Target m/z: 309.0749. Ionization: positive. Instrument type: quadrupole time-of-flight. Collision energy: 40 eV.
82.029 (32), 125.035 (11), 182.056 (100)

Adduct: [M+H]+
Formula: C13H13ClN4O3
Name: 6-amino-N-(3-chlorophenyl)-1,3-dimethyl-2,4-dioxo-1,2,3,4-tetrahydropyrimidine-5-carboxamide
Smiles: Cn1c(N)c(C(=O)Nc2cccc(Cl)c2)c(=O)n(C)c1=O
